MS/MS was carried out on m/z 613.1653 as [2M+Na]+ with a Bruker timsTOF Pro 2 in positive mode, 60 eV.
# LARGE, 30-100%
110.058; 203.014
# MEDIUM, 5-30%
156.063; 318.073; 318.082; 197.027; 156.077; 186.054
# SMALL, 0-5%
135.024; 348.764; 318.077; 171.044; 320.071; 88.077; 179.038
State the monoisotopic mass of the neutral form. 295.0878. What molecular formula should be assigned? C14H17NO4S. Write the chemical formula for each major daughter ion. 186.054 C11H8NO2+; 156.063 C5H11NNaO3+; 110.058 C4H9NNaO+. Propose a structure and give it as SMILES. COCCN(CC(=O)O)C(=O)C1CSc2ccccc21.
